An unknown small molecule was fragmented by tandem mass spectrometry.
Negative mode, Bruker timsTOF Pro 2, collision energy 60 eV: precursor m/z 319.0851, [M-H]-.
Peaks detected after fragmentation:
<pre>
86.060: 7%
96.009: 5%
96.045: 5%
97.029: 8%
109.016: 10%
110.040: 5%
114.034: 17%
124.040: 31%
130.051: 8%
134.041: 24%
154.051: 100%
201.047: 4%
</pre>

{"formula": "C14H13FN4O4", "smiles": "O=C(O)C1COCCN1C(=O)c1cn(-c2ccc(F)cc2)nn1", "name": "4-[1-(4-fluorophenyl)-1H-1,2,3-triazole-4-carbonyl]morpholine-3-carboxylic acid"}
